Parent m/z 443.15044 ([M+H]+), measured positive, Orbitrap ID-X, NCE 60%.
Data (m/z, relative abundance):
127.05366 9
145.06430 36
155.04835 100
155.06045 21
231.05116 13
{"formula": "C28H18N4O2", "smiles": "O=C(c1ccc2ccccc2c1)c1nn(-c2ccccc2)c2nc(=O)cc(-c3ccccc3)n12", "name": "3-(2-naphthoyl)-1,5-diphenyl[1,2,4]triazolo[4,3-a]pyrimidin-7(1H)-one"}
